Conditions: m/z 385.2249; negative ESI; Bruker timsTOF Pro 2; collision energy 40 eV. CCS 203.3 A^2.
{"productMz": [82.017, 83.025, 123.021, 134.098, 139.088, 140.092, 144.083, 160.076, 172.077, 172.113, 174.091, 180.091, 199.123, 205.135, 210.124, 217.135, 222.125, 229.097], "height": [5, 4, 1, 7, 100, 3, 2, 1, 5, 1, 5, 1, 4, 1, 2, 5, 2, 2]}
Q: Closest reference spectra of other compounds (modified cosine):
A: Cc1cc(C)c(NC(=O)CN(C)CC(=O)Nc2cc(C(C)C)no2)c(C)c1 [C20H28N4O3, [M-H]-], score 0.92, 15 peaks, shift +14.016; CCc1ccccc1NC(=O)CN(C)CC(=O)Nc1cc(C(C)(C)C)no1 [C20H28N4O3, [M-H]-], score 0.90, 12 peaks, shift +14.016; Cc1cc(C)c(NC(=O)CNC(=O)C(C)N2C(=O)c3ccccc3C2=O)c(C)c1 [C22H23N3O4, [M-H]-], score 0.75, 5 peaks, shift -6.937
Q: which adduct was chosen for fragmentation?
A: [M-H]-
Q: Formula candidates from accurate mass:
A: C20H38Cl2F2 (+0.8 ppm), C21H30N4O3 (+1.0 ppm), C16H30F4N4O2 (+4.4 ppm), C14H35N4O6P (+7.1 ppm), C13H31FN6O6 (+8.5 ppm); 49 CHNOPSFCl formulas within 10 ppm
Q: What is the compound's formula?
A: C21H30N4O3
Q: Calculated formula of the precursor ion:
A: C21H29N4O3-
Q: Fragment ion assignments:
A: 217.135 C13H17N2O-; 199.123 C13H15N2-; 174.091 C11H12NO-; 172.077 C11H10NO-; 139.088 C7H11N2O-; 134.098 C9H12N-; 83.025 C3H3N2O-; 82.017 C3H2N2O-
Q: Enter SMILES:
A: Cc1cc(C)c(NC(=O)CN(C)CC(=O)Nc2cc(C(C)(C)C)no2)c(C)c1
